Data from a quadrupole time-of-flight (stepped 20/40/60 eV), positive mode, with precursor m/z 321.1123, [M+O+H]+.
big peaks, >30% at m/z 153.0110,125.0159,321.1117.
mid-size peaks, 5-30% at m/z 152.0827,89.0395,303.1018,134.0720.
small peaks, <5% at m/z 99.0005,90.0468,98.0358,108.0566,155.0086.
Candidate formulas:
C12H18ClFN4O2 (-0.4 ppm), C15H17ClN4O (+3.4 ppm), C12H20F4O2S (-6.3 ppm), C10H14F6N4 (-7.1 ppm); 51 CHNOPSFCl formulas within 10 ppm
Composition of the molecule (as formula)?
C15H17ClN4O
Elemental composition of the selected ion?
C15H18ClN4O2+
Annotate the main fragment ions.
303.1018 C15H16ClN4O+; 153.0110 C8H6ClO+; 152.0827 C7H10N3O+; 125.0159 C7H6Cl+; 89.0395 C7H5+
Informative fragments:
125.0159 = chlorobenzyl
Rings/DBs:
9
functional_groups:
amide, secondary amine, benzene ring, pyrazole, aryl chloride
Structure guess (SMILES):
Cn1ncc2c1CCNC2C(=O)NCc1ccc(Cl)cc1
